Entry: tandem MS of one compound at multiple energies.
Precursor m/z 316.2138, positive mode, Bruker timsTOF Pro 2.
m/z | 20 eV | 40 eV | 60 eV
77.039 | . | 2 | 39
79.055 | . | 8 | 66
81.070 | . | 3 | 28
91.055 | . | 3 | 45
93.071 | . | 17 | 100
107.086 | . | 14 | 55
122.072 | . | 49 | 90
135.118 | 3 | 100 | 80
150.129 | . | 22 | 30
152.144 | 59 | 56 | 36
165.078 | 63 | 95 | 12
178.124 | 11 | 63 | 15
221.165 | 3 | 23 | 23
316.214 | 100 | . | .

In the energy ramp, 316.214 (C17H26N5O+) starts as the base peak and 93.071 (C7H9+) ends as it.
Adduct: [M+H]+
Fragments: 221.165 C13H21N2O+, 178.124 C11H16NO+, 165.078 C7H9N4O+, 152.144 C10H18N+, 150.129 C10H16N+, 135.118 C10H15+, 122.072 C6H8N3+, 107.086 C8H11+
Formula: C17H25N5O
Smiles: O=C(NCCNc1ncccn1)N1CC2CC3CC(C2)CC1C3
Name: N-{2-[(pyrimidin-2-yl)amino]ethyl}-4-azatricyclo[4.3.1.1,3,8]undecane-4-carboxamide
